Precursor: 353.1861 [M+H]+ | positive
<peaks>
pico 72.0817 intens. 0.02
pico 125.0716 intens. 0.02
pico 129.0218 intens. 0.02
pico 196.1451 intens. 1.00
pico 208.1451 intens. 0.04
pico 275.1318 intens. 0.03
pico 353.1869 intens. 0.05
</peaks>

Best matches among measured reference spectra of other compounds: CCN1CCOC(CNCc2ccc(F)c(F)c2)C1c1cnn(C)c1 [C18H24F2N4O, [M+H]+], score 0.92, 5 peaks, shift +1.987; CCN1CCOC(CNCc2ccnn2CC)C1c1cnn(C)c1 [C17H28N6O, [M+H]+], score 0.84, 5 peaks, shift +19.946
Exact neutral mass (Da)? 352.1778
Composition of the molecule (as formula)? C16H25ClN6O
What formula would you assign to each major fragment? 208.1451 C11H18N3O+; 196.1451 C10H18N3O+
Going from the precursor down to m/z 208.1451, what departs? C5H8ClN3
Anyone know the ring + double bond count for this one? 7
SMILES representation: CCN1CCOC(CNCc2c(Cl)cnn2C)C1c1cnn(C)c1
Instrument: Bruker timsTOF Pro 2
Energy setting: 20 eV
CCS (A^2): 178.6
